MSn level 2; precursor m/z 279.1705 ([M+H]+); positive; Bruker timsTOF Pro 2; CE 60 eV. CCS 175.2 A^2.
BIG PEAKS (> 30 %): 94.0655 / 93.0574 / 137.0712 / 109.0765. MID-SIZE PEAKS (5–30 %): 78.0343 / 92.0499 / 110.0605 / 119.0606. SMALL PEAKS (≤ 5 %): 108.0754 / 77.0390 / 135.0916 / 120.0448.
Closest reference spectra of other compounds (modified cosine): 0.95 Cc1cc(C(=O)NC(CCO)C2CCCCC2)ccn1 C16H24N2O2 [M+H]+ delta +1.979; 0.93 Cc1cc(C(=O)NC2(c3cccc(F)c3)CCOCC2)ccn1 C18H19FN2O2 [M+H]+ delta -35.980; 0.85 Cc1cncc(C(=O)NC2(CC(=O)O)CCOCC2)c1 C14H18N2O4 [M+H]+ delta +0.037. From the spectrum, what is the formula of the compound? C15H22N2O3. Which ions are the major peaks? 137.0712 C7H9N2O+; 94.0655 C6H8N+; 93.0574 C6H7N+. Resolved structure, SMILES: Cc1cc(C(=O)NC(CCO)C2CCOCC2)ccn1.
